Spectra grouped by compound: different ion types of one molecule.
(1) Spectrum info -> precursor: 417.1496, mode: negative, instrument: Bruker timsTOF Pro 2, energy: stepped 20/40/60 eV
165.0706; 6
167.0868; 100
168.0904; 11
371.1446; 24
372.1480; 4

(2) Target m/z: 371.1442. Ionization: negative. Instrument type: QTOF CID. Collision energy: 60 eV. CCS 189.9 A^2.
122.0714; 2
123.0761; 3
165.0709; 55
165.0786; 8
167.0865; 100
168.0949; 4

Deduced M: 372.1514 from 417.1496 as [M+HCOO]-, 372.1515 from 371.1442 as [M-H]-.
Anyone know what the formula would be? C20H24N2O3S
Major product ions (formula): from the [M+HCOO]- precursor, 371.1446 C20H23N2O3S-, 167.0868 C13H11-, 165.0706 C5H13N2O2S-
Proposed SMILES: O=C(NCCN1CCS(=O)(=O)CC1)C(c1ccccc1)c1ccccc1
